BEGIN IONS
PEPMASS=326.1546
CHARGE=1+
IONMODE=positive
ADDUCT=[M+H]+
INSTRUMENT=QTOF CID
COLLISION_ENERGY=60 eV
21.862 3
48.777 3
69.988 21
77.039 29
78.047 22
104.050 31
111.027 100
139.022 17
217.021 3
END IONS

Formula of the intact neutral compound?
C15H23N3O3S
Groups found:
amide, tertiary amine, morpholine, thiophene
What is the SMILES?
CCc1ccsc1C(=O)NCC(=O)NCCN1CCOCC1
